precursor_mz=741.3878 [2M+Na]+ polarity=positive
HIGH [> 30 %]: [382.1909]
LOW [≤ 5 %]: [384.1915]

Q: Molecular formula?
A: C20H26FN3O2
Q: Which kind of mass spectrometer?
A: Bruker timsTOF Pro 2
Q: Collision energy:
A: stepped 20/40/60 eV
